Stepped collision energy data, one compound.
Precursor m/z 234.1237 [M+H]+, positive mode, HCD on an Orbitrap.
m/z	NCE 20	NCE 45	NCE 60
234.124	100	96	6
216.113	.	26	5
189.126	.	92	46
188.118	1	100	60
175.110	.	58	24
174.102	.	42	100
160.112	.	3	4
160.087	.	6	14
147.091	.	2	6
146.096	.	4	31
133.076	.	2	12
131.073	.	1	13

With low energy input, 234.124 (C12H16N3O2+) is the prominent product ion; with high energy input, 174.102 (C10H12N3+) is.
1. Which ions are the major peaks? 216.113 C12H14N3O+, 189.126 C11H15N3+, 188.118 C11H14N3+, 175.110 C10H13N3+, 174.102 C10H12N3+, 160.087 C9H10N3+
2. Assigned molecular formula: C12H15N3O2
3. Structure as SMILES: Cc1nc2c(c(C)nn2C)c(C)c1CC(=O)O
